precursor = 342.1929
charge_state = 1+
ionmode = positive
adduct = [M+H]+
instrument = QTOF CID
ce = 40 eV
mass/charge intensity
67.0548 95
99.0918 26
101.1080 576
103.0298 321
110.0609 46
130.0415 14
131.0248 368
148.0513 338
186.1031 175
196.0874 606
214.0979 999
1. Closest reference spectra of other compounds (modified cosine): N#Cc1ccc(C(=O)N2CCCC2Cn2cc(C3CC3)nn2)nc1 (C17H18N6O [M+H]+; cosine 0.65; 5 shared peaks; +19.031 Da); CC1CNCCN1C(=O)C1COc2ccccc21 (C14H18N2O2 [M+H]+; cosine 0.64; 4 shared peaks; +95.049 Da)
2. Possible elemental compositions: C10H25ClFN9O (+0.5 ppm), C18H23N5O2 (+1.3 ppm), C16H28N3O3P (-3.5 ppm), C16H33Cl2NO2 (-9.4 ppm); 32 CHNOPSFCl formulas within 10 ppm
3. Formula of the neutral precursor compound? C18H23N5O2
4. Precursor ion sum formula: C18H24N5O2+
5. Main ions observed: 214.0979 C12H12N3O+; 196.0874 C12H10N3+; 148.0513 C7H6N3O+; 131.0248 C7H3N2O+; 101.1080 C5H13N2+
6. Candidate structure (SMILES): CN1CCN(C(=O)C2(NC(=O)c3ccc(C#N)cn3)CCCC2)CC1
7. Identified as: 5-cyano-N-[1-(4-methylpiperazine-1-carbonyl)cyclopentyl]pyridine-2-carboxamide
